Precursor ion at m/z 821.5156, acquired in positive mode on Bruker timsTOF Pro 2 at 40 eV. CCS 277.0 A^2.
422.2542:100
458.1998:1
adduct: [2M+Na]+
formula: C22H33N5O2
